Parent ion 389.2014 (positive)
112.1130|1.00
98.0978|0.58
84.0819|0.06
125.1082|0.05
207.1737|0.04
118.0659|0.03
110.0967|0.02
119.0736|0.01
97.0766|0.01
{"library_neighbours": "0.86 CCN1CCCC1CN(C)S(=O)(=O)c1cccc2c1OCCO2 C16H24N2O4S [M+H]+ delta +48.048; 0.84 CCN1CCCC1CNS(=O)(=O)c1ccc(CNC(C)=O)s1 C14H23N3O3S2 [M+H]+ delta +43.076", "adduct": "[M+H]+", "formula": "C20H28N4O2S", "groups": "tertiary amine, aniline nitrogen, sulfonamide, benzene ring, piperidine, pyrazole", "smiles": "Cc1nn(CCN2CCCCC2)c(C)c1S(=O)(=O)N1CCc2ccccc21", "name": "1-({3,5-dimethyl-1-[2-(piperidin-1-yl)ethyl]-1H-pyrazol-4-yl}sulfonyl)-2,3-dihydro-1H-indole", "instrument": "Bruker timsTOF Pro 2", "collision_energy": "60 eV", "ccs": "194.1"}
